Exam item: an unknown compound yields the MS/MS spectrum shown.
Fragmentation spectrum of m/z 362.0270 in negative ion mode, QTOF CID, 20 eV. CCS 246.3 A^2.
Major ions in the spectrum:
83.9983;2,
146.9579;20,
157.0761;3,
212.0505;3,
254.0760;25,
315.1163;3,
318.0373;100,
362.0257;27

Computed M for [M-H]-: 362.0270 + 1.0073 = 363.0343
138 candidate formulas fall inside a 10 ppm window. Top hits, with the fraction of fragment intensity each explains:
C16H12ClFN3O2P +0.8 ppm, 98%
C11H17F3NO3PS2 +0.9 ppm, 98%
C15H13N3O4S2 -1.3 ppm, 98%
C9H12F3N3O7S -1.5 ppm, 98%
C12H11F2N3O6S +1.7 ppm, 98%
Tied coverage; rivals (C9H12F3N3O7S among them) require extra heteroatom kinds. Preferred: C15H13N3O4S2, -1.3 ppm, RDBE 11.
Fragment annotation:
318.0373 C14H12N3O2S2-, loss of carbon dioxide (CO2)
146.9579 C4H3O2S2-, loss of C11H9N3O2
Annotated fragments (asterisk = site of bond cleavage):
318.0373 *c1ccc(S(=O)(=O)Nc2cc(C)n(-c3ccccc3)n2)s1
146.9579 *c1ccc(S(*)(=O)=O)s1
Everything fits c1(-n2nc(NS(=O)(=O)c3ccc(C(=O)O)s3)cc2C)ccccc1, a C15H13N3O4S2 molecule.
